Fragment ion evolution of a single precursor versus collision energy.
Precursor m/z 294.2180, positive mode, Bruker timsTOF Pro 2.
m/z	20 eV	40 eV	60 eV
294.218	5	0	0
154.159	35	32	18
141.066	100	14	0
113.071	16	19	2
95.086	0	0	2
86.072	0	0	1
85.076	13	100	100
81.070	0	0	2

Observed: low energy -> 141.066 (C6H9N2O2+) base peak; high energy -> 85.076 (C4H9N2+) base peak.
Question: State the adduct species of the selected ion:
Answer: [M+H]+
Question: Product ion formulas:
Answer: 154.159 C10H20N+, 141.066 C6H9N2O2+, 113.071 C5H9N2O+, 85.076 C4H9N2+
Question: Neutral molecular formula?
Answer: C16H27N3O2
Question: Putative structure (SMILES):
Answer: O=C(CN1CCNCC1=O)N1CCC(C2CCCC2)CC1
